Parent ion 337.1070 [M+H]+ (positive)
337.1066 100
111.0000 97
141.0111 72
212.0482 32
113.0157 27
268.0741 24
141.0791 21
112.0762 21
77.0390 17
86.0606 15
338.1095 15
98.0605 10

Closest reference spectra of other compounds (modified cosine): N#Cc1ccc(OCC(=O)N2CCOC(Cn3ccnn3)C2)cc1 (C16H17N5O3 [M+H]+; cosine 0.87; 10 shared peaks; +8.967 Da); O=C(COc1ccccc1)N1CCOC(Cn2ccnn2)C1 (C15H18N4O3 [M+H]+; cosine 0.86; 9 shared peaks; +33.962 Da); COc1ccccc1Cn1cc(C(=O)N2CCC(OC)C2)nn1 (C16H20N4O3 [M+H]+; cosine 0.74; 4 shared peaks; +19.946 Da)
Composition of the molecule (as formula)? C15H17ClN4O3
Interpreted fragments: 268.0741 C13H15ClNO3+; 212.0482 C10H11ClNO2+; 141.0791 C5H9N4O+; 141.0111 C7H6ClO+; 113.0157 C6H6Cl+; 112.0762 C6H10NO+; 111.0000 C6H4Cl+; 77.0390 C6H5+
Which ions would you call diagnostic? 77.0390 = phenyl
What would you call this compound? 2-(4-chlorophenoxy)-1-{2-[(1H-1,2,3-triazol-1-yl)methyl]morpholin-4-yl}ethan-1-one
Which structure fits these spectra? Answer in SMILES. O=C(COc1ccc(Cl)cc1)N1CCOC(Cn2ccnn2)C1
MS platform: Bruker timsTOF Pro 2
CE: stepped 20/40/60 eV
CCS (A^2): 171.7
